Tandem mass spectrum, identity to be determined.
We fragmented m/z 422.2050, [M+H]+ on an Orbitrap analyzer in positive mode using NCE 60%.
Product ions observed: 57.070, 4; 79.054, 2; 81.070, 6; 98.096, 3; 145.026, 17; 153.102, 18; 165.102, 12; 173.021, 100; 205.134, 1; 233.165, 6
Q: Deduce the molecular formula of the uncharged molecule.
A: C22H26F3N3O2
Q: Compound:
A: 6-tert-butyl-2-({1-[2-(trifluoromethyl)benzoyl]piperidin-4-yl}methyl)-2,3-dihydropyridazin-3-one
Q: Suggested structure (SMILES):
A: CC(C)(C)c1ccc(=O)n(CC2CCN(C(=O)c3ccccc3C(F)(F)F)CC2)n1
